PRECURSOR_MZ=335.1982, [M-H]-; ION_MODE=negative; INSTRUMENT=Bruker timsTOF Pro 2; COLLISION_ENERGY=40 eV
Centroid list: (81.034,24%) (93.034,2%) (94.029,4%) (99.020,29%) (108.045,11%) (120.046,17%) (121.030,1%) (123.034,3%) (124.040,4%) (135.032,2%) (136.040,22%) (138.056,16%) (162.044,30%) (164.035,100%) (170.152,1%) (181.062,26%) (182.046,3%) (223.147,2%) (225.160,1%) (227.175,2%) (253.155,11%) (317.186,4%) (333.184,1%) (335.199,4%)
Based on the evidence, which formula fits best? C18H28N2O4
Inferred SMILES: Cc1occc1C(=O)NCC(=O)NC1(CO)CC(C)CC(C)(C)C1
